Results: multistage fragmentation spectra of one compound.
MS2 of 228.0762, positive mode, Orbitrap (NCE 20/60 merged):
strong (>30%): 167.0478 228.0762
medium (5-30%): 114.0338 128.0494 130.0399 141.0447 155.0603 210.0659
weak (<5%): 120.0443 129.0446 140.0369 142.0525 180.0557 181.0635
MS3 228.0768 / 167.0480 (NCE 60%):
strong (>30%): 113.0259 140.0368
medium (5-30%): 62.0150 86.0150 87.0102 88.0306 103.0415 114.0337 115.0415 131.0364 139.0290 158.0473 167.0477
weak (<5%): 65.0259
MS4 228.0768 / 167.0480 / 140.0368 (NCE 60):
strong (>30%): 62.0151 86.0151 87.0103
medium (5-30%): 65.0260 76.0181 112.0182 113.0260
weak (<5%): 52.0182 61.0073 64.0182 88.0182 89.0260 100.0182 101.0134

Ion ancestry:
C12H10N3O2+, minus C2H5O2 gives C10H5N3+, minus CHN gives C9H4N2+
{"adduct": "[M+H]+", "formula": "C12H9N3O2", "smiles": "c1cc(C#N)cc(-n2nc(C(=O)O)cc2C)c1", "name": "1-(3-cyanophenyl)-5-methyl-1H-pyrazole-3-carboxylic acid"}
